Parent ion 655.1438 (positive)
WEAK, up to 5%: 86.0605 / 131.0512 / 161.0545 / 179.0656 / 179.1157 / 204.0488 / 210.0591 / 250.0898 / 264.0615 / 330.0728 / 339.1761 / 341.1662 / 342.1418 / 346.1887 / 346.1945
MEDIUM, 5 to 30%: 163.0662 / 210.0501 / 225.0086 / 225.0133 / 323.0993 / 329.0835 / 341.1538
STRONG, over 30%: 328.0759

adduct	[2M+H]+
formula	C13H14FN3O4S
groups	alcohol, sulfonamide, benzene ring, pyrrolidine, pyrazole, aryl fluoride
smiles	O=S(=O)(c1cnn(-c2ccccc2F)c1)N1CC(O)C(O)C1
instrument	Bruker timsTOF Pro 2
collision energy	20/40/60 eV combined
ccs	244.3
